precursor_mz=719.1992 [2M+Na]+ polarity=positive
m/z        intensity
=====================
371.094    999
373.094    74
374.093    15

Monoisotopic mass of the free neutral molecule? 348.1045
Provide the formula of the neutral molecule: C19H16N4OS
Annotate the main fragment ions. 371.094 C19H16N4NaOS+
Instrument: Bruker timsTOF Pro 2
Which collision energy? 20 eV
CCS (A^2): 266.4
